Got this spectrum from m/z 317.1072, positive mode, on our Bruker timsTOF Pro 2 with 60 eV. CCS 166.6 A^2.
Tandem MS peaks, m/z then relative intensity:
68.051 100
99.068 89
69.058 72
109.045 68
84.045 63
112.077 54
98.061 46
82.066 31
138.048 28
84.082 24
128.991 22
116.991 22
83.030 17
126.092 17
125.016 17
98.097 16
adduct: [M+H]+
neutral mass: 316.0990
precursor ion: C14H19ClFN2O3+
fragments: 109.045 C7H6F+; 99.068 C5H9NO+; 84.045 C4H6NO+; 69.058 C4H7N+; 68.051 C4H6N+
diagnostic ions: 109.045 = fluorobenzyl
formula: C14H18ClFN2O3
rdbe: 6
groups: amide; tertiary amine; benzene ring; morpholine; aryl fluoride; aryl chloride
smiles: CC1OCCN(CCOc2ccc(F)cc2Cl)C1C(N)=O
